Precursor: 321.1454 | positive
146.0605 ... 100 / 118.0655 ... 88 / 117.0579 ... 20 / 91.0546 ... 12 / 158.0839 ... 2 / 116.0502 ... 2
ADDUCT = [M+H]+
FORMULA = C16H20N2O5
DIAGNOSTIC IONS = 91.0546 = benzyl/tropylium
SMILES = COCCN(CC(=O)O)C(=O)c1ccc2c(c1)CCN2C(C)=O
NAME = 2-[1-(1-acetyl-2,3-dihydro-1H-indol-5-yl)-N-(2-methoxyethyl)formamido]acetic acid
INSTRUMENT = Bruker timsTOF Pro 2
COLLISION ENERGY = 60 eV
CCS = 175.1
